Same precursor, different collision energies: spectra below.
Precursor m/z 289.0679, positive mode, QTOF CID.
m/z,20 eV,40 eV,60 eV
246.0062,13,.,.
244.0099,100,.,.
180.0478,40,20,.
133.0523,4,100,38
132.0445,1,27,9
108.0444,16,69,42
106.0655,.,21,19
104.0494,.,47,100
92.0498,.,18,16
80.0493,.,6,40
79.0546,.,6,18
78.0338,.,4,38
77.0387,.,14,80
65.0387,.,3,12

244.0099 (C9H10NO3S2+) rules the low-energy spectrum, and 104.0494 (C7H6N+) rules the high-energy one.
Which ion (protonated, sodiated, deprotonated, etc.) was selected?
[M+H]+
Identify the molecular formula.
C11H16N2O3S2
What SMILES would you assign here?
CSCC(=O)Nc1ccc(S(=O)(=O)N(C)C)cc1
Identify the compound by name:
N-[4-(dimethylsulfamoyl)phenyl]-2-(methylsulfanyl)acetamide
